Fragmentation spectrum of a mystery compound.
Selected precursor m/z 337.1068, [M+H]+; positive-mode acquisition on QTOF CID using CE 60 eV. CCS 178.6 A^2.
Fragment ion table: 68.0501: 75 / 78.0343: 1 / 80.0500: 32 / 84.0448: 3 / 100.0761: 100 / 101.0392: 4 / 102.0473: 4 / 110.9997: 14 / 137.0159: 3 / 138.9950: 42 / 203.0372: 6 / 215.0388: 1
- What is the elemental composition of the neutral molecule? C15H17ClN4O3
- SMILES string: COC1CC(C(N)=O)N(Cc2nnc(-c3ccccc3Cl)o2)C1
